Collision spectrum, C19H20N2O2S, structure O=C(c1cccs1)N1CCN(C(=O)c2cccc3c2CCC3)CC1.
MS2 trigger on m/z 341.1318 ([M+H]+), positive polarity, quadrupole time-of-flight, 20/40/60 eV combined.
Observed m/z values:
```
91.055  7 <C7H7+>
110.991  7 <C5H3OS+>
115.055  20 <C9H7+>
117.071  30 <C9H9+>
145.066  100 <C10H9O+>
341.133  4 <C19H21N2O2S+>
```
CCS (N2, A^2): 183.5
